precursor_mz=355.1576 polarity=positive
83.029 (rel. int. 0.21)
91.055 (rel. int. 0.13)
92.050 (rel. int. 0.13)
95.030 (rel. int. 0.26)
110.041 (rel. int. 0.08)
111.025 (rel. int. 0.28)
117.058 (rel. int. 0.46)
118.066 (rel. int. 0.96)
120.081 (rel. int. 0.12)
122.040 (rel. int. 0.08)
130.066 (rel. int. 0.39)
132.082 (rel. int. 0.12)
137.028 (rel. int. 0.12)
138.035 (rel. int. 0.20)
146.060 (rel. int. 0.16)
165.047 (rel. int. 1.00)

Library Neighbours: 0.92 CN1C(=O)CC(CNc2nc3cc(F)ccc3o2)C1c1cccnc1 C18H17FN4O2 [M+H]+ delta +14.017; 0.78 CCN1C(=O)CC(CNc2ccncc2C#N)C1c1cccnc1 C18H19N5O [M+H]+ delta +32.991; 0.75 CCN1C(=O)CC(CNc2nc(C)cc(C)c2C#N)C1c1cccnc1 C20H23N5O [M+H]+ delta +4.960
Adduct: [M+H]+
Neutral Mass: 354.1492
Formula: C19H19FN4O2
Fragments: 165.047 C8H6FN2O+; 146.060 C9H8NO+; 138.035 C7H5FNO+
Groups: lactam; benzene ring; pyridine; aryl fluoride
Smiles: CCN1C(=O)CC(CNc2nc3cc(F)ccc3o2)C1c1cccnc1
Instrument: Bruker timsTOF Pro 2
Collision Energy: 60 eV
Ccs: 184.2
